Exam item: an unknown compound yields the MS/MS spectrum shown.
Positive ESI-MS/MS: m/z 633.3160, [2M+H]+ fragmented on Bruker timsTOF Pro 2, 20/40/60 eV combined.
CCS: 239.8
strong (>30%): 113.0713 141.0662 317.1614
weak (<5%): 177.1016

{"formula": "C16H20N4O3", "smiles": "CN1CCc2ccc(NC(=O)CN3CCCNC3=O)cc2C1=O"}
